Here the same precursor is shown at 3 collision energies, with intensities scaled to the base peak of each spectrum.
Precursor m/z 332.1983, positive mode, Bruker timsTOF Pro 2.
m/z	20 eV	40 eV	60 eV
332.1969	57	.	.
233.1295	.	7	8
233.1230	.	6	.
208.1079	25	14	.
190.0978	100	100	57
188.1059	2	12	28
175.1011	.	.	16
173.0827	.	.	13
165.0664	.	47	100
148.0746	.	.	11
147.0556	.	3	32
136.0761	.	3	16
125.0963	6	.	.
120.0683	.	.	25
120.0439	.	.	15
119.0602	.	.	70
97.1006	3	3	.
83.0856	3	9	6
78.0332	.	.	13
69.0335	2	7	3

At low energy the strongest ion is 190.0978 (C10H12N3O+), but at high energy 165.0664 (C8H9N2O2+) outgrows it.
What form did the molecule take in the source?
[M+H]+
Identify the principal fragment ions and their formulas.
208.1079 C10H14N3O2+, 190.0978 C10H12N3O+, 175.1011 C11H13NO+, 165.0664 C8H9N2O2+, 147.0556 C8H7N2O+, 136.0761 C8H10NO+, 120.0683 C7H8N2+, 120.0439 C7H6NO+
What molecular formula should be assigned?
C18H25N3O3
Can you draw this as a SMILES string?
c1(N2CCN(C(=O)C3CC3C(C)(C)C)CC2)ccc(C(=O)O)cn1
